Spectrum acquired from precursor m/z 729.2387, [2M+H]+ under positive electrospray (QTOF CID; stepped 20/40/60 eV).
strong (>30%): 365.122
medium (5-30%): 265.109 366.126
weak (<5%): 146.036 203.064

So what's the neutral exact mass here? 364.1147
State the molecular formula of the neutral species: C17H15F3N4O2
Calculated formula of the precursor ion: C34H31F6N8O4+
Proposed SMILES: O=C(NCc1ccc(COCC(F)(F)F)cc1)c1ccc2[nH]nnc2c1
